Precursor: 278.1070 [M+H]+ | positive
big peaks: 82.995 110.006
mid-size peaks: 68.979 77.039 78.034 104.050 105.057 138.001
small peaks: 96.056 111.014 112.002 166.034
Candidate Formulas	C12H15N5OS (0.0 ppm), C7H15F4N5S (+4.7 ppm), C6H17F2N5O3S (-8.3 ppm), C8H15N5O6 (-9.1 ppm); 25 CHNOPSFCl formulas within 10 ppm
Formula	C12H15N5OS
Fragments	138.001 C6H4NOS+; 111.014 C5H5NS+; 110.006 C5H4NS+; 96.056 C4H6N3+; 78.034 C5H4N+
Smiles	CCSc1ccc(C(=O)NCCc2nnc[nH]2)cn1
Instrument	Bruker timsTOF Pro 2
Collision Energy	60 eV
Ccs	171.2
